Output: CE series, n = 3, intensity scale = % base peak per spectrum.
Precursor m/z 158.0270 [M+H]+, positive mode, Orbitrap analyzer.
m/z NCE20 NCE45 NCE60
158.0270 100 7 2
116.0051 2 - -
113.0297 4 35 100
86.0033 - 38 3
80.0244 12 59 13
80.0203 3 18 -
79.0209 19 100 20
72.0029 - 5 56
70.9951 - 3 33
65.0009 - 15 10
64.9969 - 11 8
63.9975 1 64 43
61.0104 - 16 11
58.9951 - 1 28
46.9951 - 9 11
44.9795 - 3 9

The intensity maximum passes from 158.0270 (C6H8NO2S+) at low energy to 113.0297 (C5H7NS+) at high energy.
{"formula": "C6H7NO2S", "smiles": "s1c(CC(=O)O)cnc1C"}
